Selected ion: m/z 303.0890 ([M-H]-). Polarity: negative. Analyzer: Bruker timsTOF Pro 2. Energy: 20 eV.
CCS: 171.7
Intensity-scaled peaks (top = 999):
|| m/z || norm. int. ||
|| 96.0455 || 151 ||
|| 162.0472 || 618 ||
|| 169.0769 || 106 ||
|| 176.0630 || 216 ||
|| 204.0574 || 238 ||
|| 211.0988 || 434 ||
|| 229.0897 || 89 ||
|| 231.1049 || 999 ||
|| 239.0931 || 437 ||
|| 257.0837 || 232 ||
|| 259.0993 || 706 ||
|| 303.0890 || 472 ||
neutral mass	304.0972
neutral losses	CO2 (carbon dioxide) to 259.0993
formula	C14H13FN4O3
smiles	Fc1cc(C(=O)N(CC(=O)O)C2CC2)ccc1-n1cncn1
